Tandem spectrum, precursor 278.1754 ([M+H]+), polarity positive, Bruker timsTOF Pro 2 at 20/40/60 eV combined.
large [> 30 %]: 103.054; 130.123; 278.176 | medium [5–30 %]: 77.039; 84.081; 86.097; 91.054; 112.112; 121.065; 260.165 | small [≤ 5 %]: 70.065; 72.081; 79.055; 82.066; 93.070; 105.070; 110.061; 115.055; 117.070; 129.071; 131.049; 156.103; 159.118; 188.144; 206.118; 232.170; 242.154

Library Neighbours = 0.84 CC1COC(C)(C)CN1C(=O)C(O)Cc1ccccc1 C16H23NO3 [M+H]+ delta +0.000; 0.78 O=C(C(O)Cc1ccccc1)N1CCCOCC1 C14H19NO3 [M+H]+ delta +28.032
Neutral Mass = 277.1678
Formula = C16H23NO3
Precursor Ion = C16H24NO3+
Fragments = 130.123 C7H16NO+, 103.054 C8H7+, 86.097 C5H12N+
Rdbe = 6
Groups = amide, alcohol, benzene ring
Smiles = CC1(C)CN(C(=O)C(O)Cc2ccccc2)CCCO1
